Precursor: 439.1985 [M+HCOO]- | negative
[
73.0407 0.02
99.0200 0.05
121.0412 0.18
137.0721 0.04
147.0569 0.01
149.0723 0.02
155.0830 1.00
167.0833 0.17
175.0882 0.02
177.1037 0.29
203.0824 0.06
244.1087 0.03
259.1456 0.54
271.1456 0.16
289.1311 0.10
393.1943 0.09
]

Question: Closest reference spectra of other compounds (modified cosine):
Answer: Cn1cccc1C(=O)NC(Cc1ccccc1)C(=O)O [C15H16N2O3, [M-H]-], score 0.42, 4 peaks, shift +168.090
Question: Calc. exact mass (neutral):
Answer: 394.2005
Question: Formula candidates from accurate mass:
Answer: C22H26N4O3 (-0.5 ppm), C15H31F4N2O3P (-1.4 ppm), C10H29F2N8O4P (-3.7 ppm), C10H23F5N10O (+6.7 ppm); 74 CHNOPSFCl formulas within 10 ppm
Question: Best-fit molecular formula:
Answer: C22H26N4O3
Question: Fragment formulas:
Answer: 259.1456 C15H19N2O2-; 177.1037 C10H13N2O-; 155.0830 C7H11N2O2-
Question: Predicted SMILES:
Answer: O=C(CNC(=O)C1CCCN(C(=O)c2ccncc2)C1)NCCc1ccccc1
Question: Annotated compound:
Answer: N-(2-phenylethyl)-2-{[1-(pyridine-4-carbonyl)piperidin-3-yl]formamido}acetamide
Question: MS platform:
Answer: Bruker timsTOF Pro 2
Question: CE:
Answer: 40 eV
Question: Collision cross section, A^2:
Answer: 205.0
